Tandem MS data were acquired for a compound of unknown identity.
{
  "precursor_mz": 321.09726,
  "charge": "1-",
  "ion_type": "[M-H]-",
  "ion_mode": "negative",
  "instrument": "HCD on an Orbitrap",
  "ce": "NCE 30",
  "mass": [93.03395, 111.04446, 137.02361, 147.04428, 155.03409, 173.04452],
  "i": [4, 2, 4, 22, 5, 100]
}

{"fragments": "173.04452 C7H9O5-, 155.03409 C7H7O4-, 147.04428 C9H7O2-, 137.02361 C7H5O3-, 93.03395 C6H5O-", "formula": "C16H18O7", "smiles": "O=C(C=Cc1ccccc1)OC1C(O)CC(O)(C(=O)O)CC1O", "name": "4-O-Cinnamoylquinic acid", "main_family": "Santalaceae"}
